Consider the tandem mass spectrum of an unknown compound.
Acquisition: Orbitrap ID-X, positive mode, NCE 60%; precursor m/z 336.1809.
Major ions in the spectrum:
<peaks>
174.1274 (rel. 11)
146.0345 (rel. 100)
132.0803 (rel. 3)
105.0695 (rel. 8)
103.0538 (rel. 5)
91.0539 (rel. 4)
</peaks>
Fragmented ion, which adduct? [M+H]+. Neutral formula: C19H21N5O. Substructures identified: amide, tertiary amine, benzene ring, pyrrolidine, pyrazole. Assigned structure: O=C(NC(CN1CCCC1)c1ccccc1)c1cnn2ccncc12.
